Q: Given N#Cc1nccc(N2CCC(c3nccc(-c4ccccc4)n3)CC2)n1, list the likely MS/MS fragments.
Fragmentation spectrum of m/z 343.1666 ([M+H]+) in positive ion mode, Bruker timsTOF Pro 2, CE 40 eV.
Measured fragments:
strong (>30%): 223.1236 [C15H15N2+]
medium (5-30%): 194.0845 [C13H10N2+] 195.0917 [C13H11N2+] 197.1077 [C13H13N2+] 207.0923 [C14H11N2+] 208.0997 [C14H12N2+] 211.1234 [C14H15N2+] 343.1673 [C20H19N6+]
Collision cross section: 179.6
